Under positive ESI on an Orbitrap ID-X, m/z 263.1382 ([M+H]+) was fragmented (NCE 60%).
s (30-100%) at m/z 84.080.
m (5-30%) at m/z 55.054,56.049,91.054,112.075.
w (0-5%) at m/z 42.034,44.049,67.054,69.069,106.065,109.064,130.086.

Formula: C14H18N2O3
Smiles: Cc1cccc(NC(=O)N2CCCC(C(=O)O)C2)c1
